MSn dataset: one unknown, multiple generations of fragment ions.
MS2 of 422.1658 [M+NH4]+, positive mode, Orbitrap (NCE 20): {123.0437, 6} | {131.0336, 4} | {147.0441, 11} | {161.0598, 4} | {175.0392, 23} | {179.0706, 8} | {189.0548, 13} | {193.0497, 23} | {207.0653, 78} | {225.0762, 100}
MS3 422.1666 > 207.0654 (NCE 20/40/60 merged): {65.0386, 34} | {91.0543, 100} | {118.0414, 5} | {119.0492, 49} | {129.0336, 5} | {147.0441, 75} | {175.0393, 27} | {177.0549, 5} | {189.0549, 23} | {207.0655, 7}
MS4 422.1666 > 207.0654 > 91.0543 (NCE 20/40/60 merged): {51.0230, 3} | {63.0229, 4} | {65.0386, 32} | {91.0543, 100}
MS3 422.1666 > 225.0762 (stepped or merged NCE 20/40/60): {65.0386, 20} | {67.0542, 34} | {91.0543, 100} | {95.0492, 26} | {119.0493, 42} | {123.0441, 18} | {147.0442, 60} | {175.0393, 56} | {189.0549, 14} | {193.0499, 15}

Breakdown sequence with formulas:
C17H28NO11+ -(C6H17NO7)-> C11H11O4+ -(C4H4O4)-> C7H7+
C17H28NO11+ -(C6H15NO6)-> C11H13O5+
{"formula": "C17H24O11", "smiles": "COC(=O)C1=COC(OC2OC(CO)C(O)C(O)C2O)C2C1C=CC2(O)CO", "name": "Gardenoside"}
